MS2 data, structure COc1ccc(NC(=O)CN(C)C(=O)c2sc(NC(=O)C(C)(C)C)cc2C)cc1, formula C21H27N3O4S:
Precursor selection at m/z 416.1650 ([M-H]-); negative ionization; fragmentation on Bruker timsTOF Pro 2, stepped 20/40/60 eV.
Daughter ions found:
# big peaks, 30-100%
134.0249 [C7H4NO2-]; 196.0804 [C10H14NOS-]; 416.1658 [C21H26N3O4S-]
# mid-size peaks, 5-30%
111.0151 [C5H5NS-]; 178.0747 [C9H10N2O2-]; 193.0987 [C10H13N2O2-]
# small peaks, 0-5%
106.0294 [C6H4NO-]
Collision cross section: 209.3
